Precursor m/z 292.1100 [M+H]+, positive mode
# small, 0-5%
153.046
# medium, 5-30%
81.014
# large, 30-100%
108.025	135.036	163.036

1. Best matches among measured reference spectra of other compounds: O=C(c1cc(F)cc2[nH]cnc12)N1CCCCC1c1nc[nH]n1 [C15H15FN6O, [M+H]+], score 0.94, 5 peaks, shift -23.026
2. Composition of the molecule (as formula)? C14H14FN3O3
3. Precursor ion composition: C14H15FN3O3+
4. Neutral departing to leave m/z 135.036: C7H11NO3
5. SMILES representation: O=C(O)C1CCCN(C(=O)c2cc(F)cc3[nH]cnc23)C1
6. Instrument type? Bruker timsTOF Pro 2
7. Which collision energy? 60 eV
8. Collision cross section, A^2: 164.1
